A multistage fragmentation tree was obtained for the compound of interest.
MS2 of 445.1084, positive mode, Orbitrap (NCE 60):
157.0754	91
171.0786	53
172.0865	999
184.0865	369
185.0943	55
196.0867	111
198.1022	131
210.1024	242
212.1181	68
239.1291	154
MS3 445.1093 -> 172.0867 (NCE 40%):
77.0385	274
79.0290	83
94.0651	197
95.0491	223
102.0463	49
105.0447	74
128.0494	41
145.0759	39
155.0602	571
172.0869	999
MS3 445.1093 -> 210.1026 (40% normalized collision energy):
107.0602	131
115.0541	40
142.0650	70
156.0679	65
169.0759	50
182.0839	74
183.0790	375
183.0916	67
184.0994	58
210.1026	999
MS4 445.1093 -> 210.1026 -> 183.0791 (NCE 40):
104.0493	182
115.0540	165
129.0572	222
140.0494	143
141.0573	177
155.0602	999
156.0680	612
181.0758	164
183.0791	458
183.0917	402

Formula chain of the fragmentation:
C21H22ClN4O3S+ -(C11H12ClNO3S)-> C10H10N3+
C21H22ClN4O3S+ -(C8H10ClNO3S)-> C13H12N3+ -(C2H3)-> C11H9N3+
Q: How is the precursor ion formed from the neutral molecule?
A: [M+H]+
Q: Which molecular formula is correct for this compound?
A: C21H21ClN4O3S
Q: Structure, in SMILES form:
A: COc1ccc(Cl)cc1S(=O)(=O)N1CCN(c2ccc(-c3ccccc3)nn2)CC1
